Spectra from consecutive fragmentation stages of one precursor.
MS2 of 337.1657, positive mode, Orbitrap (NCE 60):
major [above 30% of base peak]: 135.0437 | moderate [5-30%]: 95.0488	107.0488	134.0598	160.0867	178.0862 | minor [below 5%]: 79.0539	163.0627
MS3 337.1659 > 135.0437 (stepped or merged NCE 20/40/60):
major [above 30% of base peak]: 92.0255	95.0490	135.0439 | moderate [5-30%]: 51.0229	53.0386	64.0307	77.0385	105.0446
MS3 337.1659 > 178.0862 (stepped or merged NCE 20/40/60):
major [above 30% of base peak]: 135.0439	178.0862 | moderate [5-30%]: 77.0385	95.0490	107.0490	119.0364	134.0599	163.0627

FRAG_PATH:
C19H21N4O2+ -(C11H14N4)-> C8H7O2+
C19H21N4O2+ -(C9H9N3)-> C10H12NO2+
ADDUCT	[M+H]+
FORMULA	C19H20N4O2
SMILES	COc1ccccc1C(=O)NCCn1nc(-c2cccnc2)cc1C
